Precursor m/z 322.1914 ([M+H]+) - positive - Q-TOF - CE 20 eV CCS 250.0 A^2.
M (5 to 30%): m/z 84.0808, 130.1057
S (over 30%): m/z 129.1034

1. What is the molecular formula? C17H24FN3O2
2. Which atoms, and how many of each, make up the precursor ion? C17H25FN3O2+
3. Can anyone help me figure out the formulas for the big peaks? 129.1034 C6H13N2O+, 84.0808 C5H10N+
4. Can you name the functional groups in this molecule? lactam; urea; benzene ring; aryl fluoride
5. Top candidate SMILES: CC(C)(CNC(=O)NC1CCCCNC1=O)c1ccc(F)cc1
